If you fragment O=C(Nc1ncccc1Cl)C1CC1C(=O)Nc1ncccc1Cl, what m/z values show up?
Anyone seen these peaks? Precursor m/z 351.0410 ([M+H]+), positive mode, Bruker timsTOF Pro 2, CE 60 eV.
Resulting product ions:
strong (>30%): 111.9954 [C5H3ClN+] 129.0218 [C5H6ClN2+] 141.0220 [C6H6ClN2+] 169.0173
medium (5-30%): 181.0175
weak (<5%): 76.0195 [C5H2N+] 106.0542 153.0223
